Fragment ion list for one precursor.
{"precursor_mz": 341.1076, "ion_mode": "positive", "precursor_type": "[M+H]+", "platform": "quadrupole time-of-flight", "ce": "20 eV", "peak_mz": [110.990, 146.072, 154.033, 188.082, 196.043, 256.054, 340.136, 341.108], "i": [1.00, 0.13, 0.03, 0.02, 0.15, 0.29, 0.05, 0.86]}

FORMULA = C17H16N4O2S
SMILES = O=C(c1ccsc1)N1CCOCC1c1ncnn1-c1ccccc1
